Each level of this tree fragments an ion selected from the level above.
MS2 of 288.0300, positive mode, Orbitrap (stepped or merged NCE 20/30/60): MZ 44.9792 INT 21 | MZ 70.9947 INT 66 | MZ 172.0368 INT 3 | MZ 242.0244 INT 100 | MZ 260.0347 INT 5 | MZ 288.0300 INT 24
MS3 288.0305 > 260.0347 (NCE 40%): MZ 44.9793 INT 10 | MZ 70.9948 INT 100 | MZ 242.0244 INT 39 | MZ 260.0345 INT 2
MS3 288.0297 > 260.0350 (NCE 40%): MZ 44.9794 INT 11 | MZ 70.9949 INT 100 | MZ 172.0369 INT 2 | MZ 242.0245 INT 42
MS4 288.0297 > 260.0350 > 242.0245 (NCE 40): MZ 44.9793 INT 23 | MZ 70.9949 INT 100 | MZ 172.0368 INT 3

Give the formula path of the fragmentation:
C12H9F3NO2S+ -(CO)-> C11H9F3NOS+ -(H2O)-> C11H7F3NS+
Question: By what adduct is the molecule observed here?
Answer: [M+H]+
Question: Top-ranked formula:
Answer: C12H8F3NO2S
Question: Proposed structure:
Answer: O=C(O)Cc1csc(-c2cccc(C(F)(F)F)c2)n1
